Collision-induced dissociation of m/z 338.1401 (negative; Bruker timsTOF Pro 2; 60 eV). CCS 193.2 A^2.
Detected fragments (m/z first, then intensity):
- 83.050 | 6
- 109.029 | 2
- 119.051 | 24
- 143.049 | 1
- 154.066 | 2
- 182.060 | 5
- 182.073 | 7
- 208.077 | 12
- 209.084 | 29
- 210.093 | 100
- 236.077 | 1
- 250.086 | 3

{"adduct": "[M-H]-", "candidate_formulas": "C20H21NO4 (+0.9 ppm), C15H22ClN5O2 (+3.5 ppm), C14H22N5O3P (+4.0 ppm), C21H22FNS (+4.9 ppm), C10H20ClF2N9 (-7.2 ppm); 47 CHNOPSFCl formulas within 10 ppm", "formula": "C20H21NO4", "smiles": "CC(C)(CC(=O)Nc1cccc(-c2ccc3c(c2)CCO3)c1)C(=O)O"}
